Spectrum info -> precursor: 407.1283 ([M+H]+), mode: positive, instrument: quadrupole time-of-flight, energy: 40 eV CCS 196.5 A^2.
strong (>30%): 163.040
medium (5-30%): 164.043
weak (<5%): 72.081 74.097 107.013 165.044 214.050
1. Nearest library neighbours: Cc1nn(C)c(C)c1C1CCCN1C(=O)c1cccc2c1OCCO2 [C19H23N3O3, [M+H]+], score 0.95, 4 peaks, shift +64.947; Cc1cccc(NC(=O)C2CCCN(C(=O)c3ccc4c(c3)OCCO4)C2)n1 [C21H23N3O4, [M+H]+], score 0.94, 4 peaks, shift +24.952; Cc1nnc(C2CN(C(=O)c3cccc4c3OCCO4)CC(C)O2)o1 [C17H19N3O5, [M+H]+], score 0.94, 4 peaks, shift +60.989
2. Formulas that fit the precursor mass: C12H19F5N6O2S (0.0 ppm), C10H24FN6O6PS (+2.6 ppm), C14H21Cl2FN8O (+2.7 ppm), C19H22N2O6S (+2.9 ppm), C12H25ClF2N6OS2 (+5.5 ppm); 192 CHNOPSFCl formulas within 10 ppm
3. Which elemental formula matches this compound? C19H22N2O6S
4. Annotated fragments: 163.040 C9H7O3+
5. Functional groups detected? amide, phenol, sulfonamide, benzene ring
6. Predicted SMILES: CCN(CC)S(=O)(=O)c1ccc(O)c(NC(=O)c2cccc3c2OCCO3)c1
